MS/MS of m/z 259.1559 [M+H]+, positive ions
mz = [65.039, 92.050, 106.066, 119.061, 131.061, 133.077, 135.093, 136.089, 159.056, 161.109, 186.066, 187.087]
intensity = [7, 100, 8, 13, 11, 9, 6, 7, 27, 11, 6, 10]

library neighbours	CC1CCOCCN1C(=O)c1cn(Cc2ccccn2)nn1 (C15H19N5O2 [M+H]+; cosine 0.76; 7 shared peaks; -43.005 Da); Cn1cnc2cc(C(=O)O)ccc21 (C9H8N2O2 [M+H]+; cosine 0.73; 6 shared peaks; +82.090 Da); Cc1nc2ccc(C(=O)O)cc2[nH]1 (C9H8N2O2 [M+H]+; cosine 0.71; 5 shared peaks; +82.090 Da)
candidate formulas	C6H20ClFN8 (+1.1 ppm), C14H18N4O (+2.2 ppm), C13H23ClN2O (-4.9 ppm), C8H20F2N4O3 (-6.7 ppm), C9H18F4N4 (+7.2 ppm); 10 CHNOPSFCl formulas within 10 ppm
formula	C14H18N4O
smiles	CCOc1cc(N(CC)Cc2ccccn2)ncn1
instrument	Bruker timsTOF Pro 2
collision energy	40 eV
ccs	157.7
